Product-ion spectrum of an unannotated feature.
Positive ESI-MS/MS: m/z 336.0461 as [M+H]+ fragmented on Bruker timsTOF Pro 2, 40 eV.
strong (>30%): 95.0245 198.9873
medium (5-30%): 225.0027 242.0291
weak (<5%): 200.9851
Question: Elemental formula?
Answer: C13H14BrN5O
Question: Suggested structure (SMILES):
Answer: O=C(c1cn[nH]c1)N1CCN(c2ccc(Br)cn2)CC1
Question: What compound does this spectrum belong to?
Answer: 1-(5-bromopyridin-2-yl)-4-(1H-pyrazole-4-carbonyl)piperazine
